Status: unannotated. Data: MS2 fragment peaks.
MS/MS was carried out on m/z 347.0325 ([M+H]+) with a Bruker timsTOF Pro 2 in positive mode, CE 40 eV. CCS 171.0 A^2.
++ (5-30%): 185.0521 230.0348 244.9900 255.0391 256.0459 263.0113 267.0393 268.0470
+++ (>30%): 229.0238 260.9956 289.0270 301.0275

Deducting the [M+H]+ adduct from the precursor gives 347.0325 - 1.0073 = 346.0252 Da.
Formula: C16H11FN2O2S2, +1.8 ppm, RDBE 12 (one of 139 candidates at 10 ppm).
So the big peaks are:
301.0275 C15H10FN2S2+, loss of formic acid (or H2O + CO) (CH2O2)
289.0270 C14H10FN2S2+, loss of C2H2O2
263.0113 C12H8FN2S2+, loss of C4H4O2
260.9956 C12H6FN2S2+, loss of C4H6O2
229.0238 C12H6FN2S+, loss of C4H6O2S
Output: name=3-{[5-(4-fluorophenyl)thieno[2,3-d]pyrimidin-4-yl]sulfanyl}oxolan-2-one; formula=C16H11FN2O2S2; smiles=O=C1OCCC1Sc1ncnc2scc(-c3ccc(F)cc3)c12
